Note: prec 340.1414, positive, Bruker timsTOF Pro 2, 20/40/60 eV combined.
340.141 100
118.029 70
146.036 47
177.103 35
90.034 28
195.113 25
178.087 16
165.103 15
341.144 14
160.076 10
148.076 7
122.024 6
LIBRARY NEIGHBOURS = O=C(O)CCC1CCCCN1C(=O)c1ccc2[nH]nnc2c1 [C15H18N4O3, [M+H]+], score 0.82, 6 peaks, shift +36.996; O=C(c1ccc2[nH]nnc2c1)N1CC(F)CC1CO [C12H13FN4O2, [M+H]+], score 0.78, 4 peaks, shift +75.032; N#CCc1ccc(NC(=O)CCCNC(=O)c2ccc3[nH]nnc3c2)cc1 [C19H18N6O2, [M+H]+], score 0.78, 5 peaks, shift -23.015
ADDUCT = [M+H]+
CANDIDATE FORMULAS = C17H17N5O3 (+2.9 ppm), C13H22FNO8 (+3.5 ppm), C16H21NO7 (+6.8 ppm); 47 CHNOPSFCl formulas within 10 ppm
FORMULA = C17H17N5O3
PRECURSOR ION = C17H18N5O3+
SMILES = COc1ccc(C2OCCC2NC(=O)c2ccc3[nH]nnc3c2)cn1
